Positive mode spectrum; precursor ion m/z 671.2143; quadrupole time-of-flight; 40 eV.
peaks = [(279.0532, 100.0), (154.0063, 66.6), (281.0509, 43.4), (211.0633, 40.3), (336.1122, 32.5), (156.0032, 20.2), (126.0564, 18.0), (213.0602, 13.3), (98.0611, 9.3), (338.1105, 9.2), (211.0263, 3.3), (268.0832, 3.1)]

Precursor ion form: [2M+H]+
Formula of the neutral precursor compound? C16H18ClN3O3
What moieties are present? amide; benzene ring; aryl chloride
Proposed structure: N(C(=O)CNC(=O)C1CC1)c1ccc(C(=O)NC2CC2)c(Cl)c1
